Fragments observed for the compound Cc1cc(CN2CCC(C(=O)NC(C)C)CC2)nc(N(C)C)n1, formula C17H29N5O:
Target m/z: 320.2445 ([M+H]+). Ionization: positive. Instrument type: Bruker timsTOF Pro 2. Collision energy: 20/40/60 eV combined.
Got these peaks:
# Abundant [30-100%]
261.171 [C14H21N4O+], 320.245 [C17H30N5O+]
# Less abundant [5-30%]
96.081 [C6H10N+], 112.076 [C6H10NO+], 136.087 [C7H10N3+], 138.103 [C7H12N3+], 150.103 [C8H12N3+], 151.111, 183.150 [C10H19N2O+], 233.176 [C13H21N4+]
# Low abundance [0-5%]
94.065 [C6H8N+], 98.060 [C5H8NO+], 108.068 [C6H8N2+], 123.092 [C7H11N2+], 126.092 [C7H12NO+], 140.108 [C8H14NO+], 154.123 [C9H16NO+], 179.130 [C9H15N4+], 231.160 [C13H19N4+], 243.160 [C14H19N4+]
CCS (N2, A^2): 183.8
